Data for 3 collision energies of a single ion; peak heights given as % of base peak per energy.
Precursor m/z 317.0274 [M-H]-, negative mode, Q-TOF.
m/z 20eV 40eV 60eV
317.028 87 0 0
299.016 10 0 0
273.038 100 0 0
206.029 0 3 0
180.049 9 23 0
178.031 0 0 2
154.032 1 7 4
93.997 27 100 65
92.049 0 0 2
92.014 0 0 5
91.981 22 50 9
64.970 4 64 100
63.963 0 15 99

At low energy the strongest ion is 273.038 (C10H13N2O3S2-), but at high energy 64.970 (HO2S-) outgrows it.
FORMULA	C11H14N2O5S2
SMILES	c1sc(C(=O)N2CCCC2C(=O)O)cc1S(=O)(=O)NC
